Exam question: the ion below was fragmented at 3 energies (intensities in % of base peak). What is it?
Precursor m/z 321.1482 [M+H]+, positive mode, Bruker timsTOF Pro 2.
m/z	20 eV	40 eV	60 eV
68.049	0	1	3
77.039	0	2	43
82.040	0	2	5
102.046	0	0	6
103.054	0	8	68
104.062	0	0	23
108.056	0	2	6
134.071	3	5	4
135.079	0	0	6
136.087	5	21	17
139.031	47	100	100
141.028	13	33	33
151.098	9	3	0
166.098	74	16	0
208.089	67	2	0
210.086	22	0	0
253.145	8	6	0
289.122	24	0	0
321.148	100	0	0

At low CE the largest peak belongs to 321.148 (C16H22ClN4O+); by high CE, 139.031 (C8H8Cl+) is largest.
Which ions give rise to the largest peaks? 289.122 C15H18ClN4+, 208.089 C12H15ClN+, 166.098 C8H12N3O+, 139.031 C8H8Cl+, 136.087 C7H10N3+, 104.062 C8H8+, 103.054 C8H7+, 77.039 C6H5+. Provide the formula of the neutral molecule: C16H21ClN4O. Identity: N-[(3-chloro-4-methylphenyl)methyl]-2-(methoxymethyl)-5H,6H,7H,8H-[1,2,4]triazolo[1,5-a]pyridin-8-amine. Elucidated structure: COCc1nc2n(n1)CCCC2NCc1ccc(C)c(Cl)c1.
